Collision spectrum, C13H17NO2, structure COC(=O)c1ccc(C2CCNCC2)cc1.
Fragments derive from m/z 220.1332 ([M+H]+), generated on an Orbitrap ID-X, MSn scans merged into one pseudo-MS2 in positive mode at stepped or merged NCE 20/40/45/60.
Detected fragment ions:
above 30% of base peak: 220.1334
5-30%: 56.0493; 84.0805
below 5%: 55.0542; 91.0542
